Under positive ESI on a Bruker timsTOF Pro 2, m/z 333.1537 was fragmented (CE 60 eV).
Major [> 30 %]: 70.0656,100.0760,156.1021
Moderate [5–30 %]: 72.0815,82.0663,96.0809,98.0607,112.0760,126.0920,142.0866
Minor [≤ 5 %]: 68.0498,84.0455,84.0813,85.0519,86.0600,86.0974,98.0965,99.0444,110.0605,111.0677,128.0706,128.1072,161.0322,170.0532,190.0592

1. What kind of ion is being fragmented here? [M+H]+
2. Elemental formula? C14H19F3N4O2
3. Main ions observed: 156.1021 C8H14NO2+, 100.0760 C5H10NO+, 70.0656 C4H8N+
4. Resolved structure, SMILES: Cc1cc(C(F)(F)F)nc(NCC23COCCN2CCOC3)n1
